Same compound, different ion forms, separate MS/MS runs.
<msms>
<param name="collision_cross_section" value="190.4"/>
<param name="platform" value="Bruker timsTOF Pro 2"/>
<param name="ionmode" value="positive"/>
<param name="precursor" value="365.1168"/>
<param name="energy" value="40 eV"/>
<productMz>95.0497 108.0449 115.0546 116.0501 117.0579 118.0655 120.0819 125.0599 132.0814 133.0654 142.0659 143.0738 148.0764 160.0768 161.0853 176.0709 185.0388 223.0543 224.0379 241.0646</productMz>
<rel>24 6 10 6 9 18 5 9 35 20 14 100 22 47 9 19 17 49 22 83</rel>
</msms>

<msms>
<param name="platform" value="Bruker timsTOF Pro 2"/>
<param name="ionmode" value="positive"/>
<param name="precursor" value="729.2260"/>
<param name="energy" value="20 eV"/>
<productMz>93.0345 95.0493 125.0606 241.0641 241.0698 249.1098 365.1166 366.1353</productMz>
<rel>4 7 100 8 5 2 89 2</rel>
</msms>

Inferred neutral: 364.1095 from 365.1168 as [M+H]+; 364.1094 from 729.2260 as [2M+H]+
Question: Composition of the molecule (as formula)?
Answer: C17H20N2O5S
Question: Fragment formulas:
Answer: from the [2M+H]+ precursor, 365.1166 C17H21N2O5S+, 241.0641 C10H13N2O3S+, 125.0606 C7H9O2+, 95.0493 C6H7O+, 93.0345 C6H5O+
Question: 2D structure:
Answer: c1cc(S(=O)(=O)NC(COC)c2ccco2)cc2c1NC(=O)CCC2
Question: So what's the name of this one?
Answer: N-[1-(furan-2-yl)-2-methoxyethyl]-2-oxo-2,3,4,5-tetrahydro-1H-1-benzazepine-7-sulfonamide
